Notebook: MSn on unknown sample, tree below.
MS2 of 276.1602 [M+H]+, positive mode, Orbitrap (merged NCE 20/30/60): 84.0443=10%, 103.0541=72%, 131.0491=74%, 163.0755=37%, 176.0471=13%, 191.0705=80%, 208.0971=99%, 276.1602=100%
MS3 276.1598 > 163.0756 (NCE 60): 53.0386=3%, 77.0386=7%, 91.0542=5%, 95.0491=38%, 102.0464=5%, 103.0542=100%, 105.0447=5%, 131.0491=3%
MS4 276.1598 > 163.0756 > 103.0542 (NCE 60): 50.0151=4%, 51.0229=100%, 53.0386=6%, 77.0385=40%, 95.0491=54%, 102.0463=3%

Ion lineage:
C16H22NO3+ -(C6H11NO)-> C10H11O2+ -(C2H4O2)-> C8H7+
FORMULA: C16H21NO3
CLASS: Phenylpyrrolidines
SMILES: COc1ccc(C2CNC(=O)C2)cc1OC1CCCC1
NAME: Rolipram
